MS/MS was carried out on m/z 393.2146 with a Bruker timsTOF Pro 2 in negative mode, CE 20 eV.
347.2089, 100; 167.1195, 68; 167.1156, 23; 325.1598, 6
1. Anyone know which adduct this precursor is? [M+HCOO]-
2. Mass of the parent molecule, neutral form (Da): 348.2161
3. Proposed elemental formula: C18H28N4O3
4. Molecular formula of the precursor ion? C19H29N4O5-
5. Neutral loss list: CH2O2 (formic acid from the adduct) to 347.2089
6. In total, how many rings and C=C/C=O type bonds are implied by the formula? 7
7. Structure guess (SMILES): n1oc(C)c(C(C)CNC(=O)N2CCCN(C(=O)C3CC3)CC2)c1C
